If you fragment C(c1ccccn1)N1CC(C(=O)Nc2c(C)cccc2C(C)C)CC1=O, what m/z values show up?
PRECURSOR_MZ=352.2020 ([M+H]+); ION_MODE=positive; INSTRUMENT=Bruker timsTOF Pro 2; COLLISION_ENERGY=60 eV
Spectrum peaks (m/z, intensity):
strong (>30%): 92.050 [C6H6N+] 93.057 [C6H7N+] 121.076 [C7H9N2+]
medium (5-30%): 65.039 158.097 [C11H12N+] 182.097 [C13H12N+]
weak (<5%): 109.076 [C6H9N2+] 120.082 [C8H10N+] 130.066 [C9H8N+] 144.081 [C10H10N+] 145.089 [C10H11N+] 156.081 [C11H10N+] 157.083 168.081 [C12H10N+] 183.104 [C13H13N+] 184.111 [C13H14N+] 198.128 [C14H16N+]
Collision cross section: 186.8
